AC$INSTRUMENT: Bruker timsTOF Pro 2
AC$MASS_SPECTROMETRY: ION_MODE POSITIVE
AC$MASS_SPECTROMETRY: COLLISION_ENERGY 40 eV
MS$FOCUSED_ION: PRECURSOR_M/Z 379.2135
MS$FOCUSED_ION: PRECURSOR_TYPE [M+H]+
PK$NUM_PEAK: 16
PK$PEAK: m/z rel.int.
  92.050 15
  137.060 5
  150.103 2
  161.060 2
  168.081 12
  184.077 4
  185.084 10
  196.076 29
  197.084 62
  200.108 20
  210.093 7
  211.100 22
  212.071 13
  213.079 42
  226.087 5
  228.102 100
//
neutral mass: 378.2056
formula: C22H26N4O2
smiles: COc1ccc(OCc2ccccn2)c(CN2CCCC2c2cnn(C)c2)c1
